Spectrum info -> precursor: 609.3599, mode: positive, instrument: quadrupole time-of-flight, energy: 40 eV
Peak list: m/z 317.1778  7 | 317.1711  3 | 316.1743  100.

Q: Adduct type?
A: [2M+Na]+
Q: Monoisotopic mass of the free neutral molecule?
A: 293.1852
Q: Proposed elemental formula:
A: C14H23N5O2
Q: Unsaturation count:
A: 6
